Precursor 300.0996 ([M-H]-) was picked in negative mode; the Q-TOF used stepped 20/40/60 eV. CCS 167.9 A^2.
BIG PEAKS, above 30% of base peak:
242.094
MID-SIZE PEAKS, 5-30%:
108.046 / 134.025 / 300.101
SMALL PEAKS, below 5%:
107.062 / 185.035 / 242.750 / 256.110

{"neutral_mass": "301.1063", "formula": "C15H15N3O4", "groups": "carboxylic acid, amide, benzene ring, pyrazole", "smiles": "O=C(O)COc1cccc(NC(=O)c2cnn(C3CC3)c2)c1"}
